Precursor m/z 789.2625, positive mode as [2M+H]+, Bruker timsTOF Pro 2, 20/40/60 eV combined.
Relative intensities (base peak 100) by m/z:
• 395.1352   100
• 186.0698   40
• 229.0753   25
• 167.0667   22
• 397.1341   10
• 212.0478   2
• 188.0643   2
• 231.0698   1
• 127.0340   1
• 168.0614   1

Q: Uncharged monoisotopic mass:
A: 394.1275
Q: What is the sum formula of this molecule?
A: C18H20F2N4O2S
Q: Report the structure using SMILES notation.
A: O=C(Nc1nnc(C2CCOCC2)s1)NC1(c2ccc(F)cc2F)CCC1
